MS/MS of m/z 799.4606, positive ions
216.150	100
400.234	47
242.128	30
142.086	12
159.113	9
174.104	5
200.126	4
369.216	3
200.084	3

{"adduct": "[2M+H]+", "neutral_mass": "399.2270", "formula": "C21H29N5O3", "fragments": "400.234 C21H30N5O3+, 242.128 C14H16N3O+, 216.150 C13H18N3+", "smiles": "COC(=O)N1CCC(NC(=O)Nc2cnn(-c3ccccc3C)c2C(C)C)CC1", "instrument": "Bruker timsTOF Pro 2", "collision_energy": "60 eV", "ccs": "293.7"}
